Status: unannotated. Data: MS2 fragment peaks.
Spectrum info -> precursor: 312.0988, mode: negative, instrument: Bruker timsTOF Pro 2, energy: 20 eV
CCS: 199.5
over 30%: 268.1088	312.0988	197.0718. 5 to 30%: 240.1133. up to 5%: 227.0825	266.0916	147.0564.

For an [M-H]- ion, the uncharged species has mass 312.0988 + 1.0073 = 313.1061 Da.
Formula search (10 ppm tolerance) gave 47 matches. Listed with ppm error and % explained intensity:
C16H15N3O4 -0.6 ppm, 93%
C8H17ClFN7O3 -1.5 ppm, 92%
C12H19F3NO3P +2.0 ppm, 70%
C11H16ClN7O2 +2.2 ppm, 66%
Parsimony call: C16H15N3O4 (-0.6 ppm, RDBE 11) beats C8H17ClFN7O3, which covers the fragments equally but needs more heteroatom kinds.
The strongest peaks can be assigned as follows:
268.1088 C15H14N3O2-, loss of carbon dioxide (CO2)
240.1133 C14H14N3O-, loss of C2O3
197.0718 C12H9N2O-, loss of C4H5NO3
Likely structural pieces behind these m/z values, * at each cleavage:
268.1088 *C(C)NC(=O)c1ccc(NC(=O)c2ccccn2)cc1
197.0718 *c1ccc(NC(=O)c2ccccn2)cc1
Hence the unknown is c1ccnc(C(=O)Nc2ccc(C(=O)NC(C)C(=O)O)cc2)c1, corresponding to C16H15N3O4.
